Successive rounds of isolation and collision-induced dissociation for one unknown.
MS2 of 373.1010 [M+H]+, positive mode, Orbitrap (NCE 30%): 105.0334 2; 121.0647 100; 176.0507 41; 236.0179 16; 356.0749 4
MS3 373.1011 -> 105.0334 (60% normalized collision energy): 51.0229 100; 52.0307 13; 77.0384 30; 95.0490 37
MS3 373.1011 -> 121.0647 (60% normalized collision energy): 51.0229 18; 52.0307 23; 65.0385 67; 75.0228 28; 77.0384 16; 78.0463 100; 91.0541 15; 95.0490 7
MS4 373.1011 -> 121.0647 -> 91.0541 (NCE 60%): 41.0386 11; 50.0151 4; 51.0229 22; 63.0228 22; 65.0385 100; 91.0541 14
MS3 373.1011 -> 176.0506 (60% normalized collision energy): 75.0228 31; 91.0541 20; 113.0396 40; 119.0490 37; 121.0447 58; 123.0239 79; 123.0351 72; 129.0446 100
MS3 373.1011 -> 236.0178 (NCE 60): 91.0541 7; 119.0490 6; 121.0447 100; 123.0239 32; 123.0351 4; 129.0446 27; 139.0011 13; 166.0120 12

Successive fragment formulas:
C19H18FN2O3S+ -(C12H13FN2O2S)-> C7H5O+
C19H18FN2O3S+ -(C11H9FN2O2S)-> C8H9O+ -(CH2O)-> C7H7+
C19H18FN2O3S+ -(C8H11NO)-> C11H7FNO2S+
FORMULA	C19H17FN2O3S
SMILES	COc1cccc(CNC(=O)CSc2ncc(-c3ccc(F)cc3)o2)c1
